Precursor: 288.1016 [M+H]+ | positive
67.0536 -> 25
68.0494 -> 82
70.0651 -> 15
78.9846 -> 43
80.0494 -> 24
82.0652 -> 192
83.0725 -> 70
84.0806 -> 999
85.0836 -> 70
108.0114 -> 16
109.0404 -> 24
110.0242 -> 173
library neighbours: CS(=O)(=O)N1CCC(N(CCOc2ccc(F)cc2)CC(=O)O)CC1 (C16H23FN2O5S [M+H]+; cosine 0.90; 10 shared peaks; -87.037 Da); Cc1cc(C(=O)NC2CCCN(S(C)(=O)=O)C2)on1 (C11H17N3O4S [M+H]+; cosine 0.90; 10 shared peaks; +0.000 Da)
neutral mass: 287.0940
formula: C11H17N3O4S
fragments: 110.0242 C5H4NO2+, 84.0806 C5H10N+, 82.0652 C5H8N+
diagnostic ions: 84.0806 = tetrahydropyridinium (piperidine type)
groups: amide; sulfonamide; piperidine
smiles: o1nc(C(=O)NC2CCCN(S(C)(=O)=O)C2)cc1C
instrument: Bruker timsTOF Pro 2
collision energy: 60 eV
ccs: 159.3
